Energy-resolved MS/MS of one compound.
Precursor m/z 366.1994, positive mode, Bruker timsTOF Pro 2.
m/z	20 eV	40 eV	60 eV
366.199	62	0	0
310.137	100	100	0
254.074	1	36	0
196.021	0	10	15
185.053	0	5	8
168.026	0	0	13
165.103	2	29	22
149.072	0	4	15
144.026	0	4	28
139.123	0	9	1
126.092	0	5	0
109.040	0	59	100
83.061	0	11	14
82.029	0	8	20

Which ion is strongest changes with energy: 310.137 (C15H18F2N3O2+) at the low end, 109.040 (C5H5N2O+) at the high end.
Question: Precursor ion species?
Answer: [M+H]+
Question: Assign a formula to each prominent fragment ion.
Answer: 310.137 C15H18F2N3O2+, 254.074 C11H10F2N3O2+, 165.103 C9H13N2O+, 144.026 C6H4F2NO+, 109.040 C5H5N2O+, 83.061 C4H7N2+
Question: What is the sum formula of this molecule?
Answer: C19H25F2N3O2
Question: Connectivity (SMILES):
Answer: Cn1cc(C(=O)Nc2cc(F)c(OC(C)(C)C)c(F)c2)c(C(C)(C)C)n1
